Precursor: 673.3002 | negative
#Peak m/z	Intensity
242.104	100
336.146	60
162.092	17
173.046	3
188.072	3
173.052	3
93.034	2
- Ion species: [2M-H]-
- Suggest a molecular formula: C18H19N5O2
- Deduce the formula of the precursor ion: C36H37N10O4-
- Top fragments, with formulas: 336.146 C18H18N5O2-; 242.104 C12H12N5O-; 173.046 C8H5N4O-; 162.092 C10H12NO-
- Which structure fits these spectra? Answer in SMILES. Cc1nc2ccc(NC(=O)N3CCCC3c3ccc(O)cc3)cn2n1
- Instrument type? Bruker timsTOF Pro 2
- Energy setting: 40 eV
- Collision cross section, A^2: 271.0
